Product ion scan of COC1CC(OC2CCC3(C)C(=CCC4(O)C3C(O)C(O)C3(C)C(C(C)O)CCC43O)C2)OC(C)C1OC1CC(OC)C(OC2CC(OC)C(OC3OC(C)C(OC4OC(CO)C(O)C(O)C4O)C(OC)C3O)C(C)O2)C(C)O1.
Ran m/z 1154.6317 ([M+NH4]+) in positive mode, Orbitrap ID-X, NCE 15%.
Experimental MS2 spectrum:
| m/z (Th) | Rel. Int. |
| :--- | :--- |
| 95.049 | 0.123 |
| 97.065 | 1.000 |
| 113.059 | 0.100 |
| 145.086 | 0.336 |
| 161.081 | 0.071 |
| 189.076 | 0.047 |
| 197.081 | 0.043 |
| 223.097 | 0.059 |
| 239.128 | 0.095 |
| 241.107 | 0.053 |
| 255.123 | 0.057 |
| 273.133 | 0.431 |
| 289.165 | 0.049 |
| 323.134 | 0.071 |
| 329.211 | 0.129 |
| 347.222 | 0.622 |
| 365.232 | 0.494 |
| 383.243 | 0.540 |
| 385.185 | 0.044 |
| 435.187 | 0.102 |
